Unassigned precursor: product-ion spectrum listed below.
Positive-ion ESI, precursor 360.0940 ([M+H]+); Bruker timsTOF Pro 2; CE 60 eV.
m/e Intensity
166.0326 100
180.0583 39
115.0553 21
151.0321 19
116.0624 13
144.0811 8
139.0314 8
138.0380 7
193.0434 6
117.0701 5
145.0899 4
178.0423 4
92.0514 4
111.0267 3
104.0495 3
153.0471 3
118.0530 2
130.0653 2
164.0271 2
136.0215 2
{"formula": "C18H18ClN3OS", "smiles": "Cc1sc2nc(CN3CCc4c(Cl)cccc4C3)[nH]c(=O)c2c1C"}
